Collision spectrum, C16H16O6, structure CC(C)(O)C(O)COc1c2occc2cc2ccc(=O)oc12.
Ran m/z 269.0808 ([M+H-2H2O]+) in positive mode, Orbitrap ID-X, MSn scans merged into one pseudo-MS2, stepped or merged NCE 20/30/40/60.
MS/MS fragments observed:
# abundant, >30%
89.0384,145.0284,147.0440,173.0235 [C10H5O3+],201.0184 [C11H5O4+],203.0341 [C11H7O4+],269.0810 [C16H13O4+]
# less abundant, 5-30%
129.0334
